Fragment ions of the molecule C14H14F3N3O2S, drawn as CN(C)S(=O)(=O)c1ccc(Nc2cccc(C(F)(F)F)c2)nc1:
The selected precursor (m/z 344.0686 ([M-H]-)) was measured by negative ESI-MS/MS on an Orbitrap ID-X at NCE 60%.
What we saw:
- tall: 235.0478, 236.0556
- medium: 91.0295, 185.0323, 252.0506
- short: 239.0430, 251.0429
